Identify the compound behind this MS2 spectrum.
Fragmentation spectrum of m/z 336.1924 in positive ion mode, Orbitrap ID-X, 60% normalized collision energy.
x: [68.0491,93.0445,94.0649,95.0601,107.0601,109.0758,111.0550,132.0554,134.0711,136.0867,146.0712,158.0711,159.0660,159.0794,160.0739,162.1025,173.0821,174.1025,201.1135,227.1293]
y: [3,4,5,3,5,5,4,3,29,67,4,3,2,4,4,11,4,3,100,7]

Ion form [M+H]+; neutral M computed as 336.1924 - 1.0073 = 335.1851.
The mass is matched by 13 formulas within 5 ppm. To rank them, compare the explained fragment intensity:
C18H21N7 -2.1 ppm, 98%
C10H25N9O2S -0.2 ppm, 76%
C17H25N3O4 +1.8 ppm, 59%
C10H22F5N7 -1.7 ppm, 41%
The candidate C18H21N7 wins on explained fragment intensity; error -2.1 ppm, RDBE 12.
Going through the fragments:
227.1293 C13H15N4+, loss of C5H7N3
201.1135 C11H13N4+, loss of C7H9N3
162.1025 C9H12N3+, loss of C9H10N4
136.0867 C7H10N3+, loss of C11H12N4
134.0711 C7H8N3+, loss of C11H14N4
107.0601 C6H7N2+, loss of C12H15N5
93.0445 C5H5N2+, loss of C13H17N5
Identified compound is 2-(4-{2-cyclopropylpyrazolo[1,5-a]pyrazin-4-yl}piperazin-1-yl)-4-methylpyrimidine; C18H21N7; Cc1ccnc(N2CCN(c3nccn4nc(C5CC5)cc34)CC2)n1
